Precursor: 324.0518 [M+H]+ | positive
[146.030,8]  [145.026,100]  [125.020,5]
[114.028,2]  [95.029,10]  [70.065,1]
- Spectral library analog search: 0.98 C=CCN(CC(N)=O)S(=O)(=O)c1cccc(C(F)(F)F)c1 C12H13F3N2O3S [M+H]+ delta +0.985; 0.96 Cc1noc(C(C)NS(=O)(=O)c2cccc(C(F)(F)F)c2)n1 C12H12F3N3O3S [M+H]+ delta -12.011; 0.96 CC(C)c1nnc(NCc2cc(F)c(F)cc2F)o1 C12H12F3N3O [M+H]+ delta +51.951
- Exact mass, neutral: 323.0439
- Give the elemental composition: C12H12F3NO4S
- Fragment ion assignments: 145.026 C7H4F3+
- 2D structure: O=C(O)C1CCCN1S(=O)(=O)c1ccccc1C(F)(F)F
- Name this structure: 1-[2-(trifluoromethyl)benzenesulfonyl]pyrrolidine-2-carboxylic acid
- Which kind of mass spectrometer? Bruker timsTOF Pro 2
- Which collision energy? 60 eV
- Collision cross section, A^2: 154.3
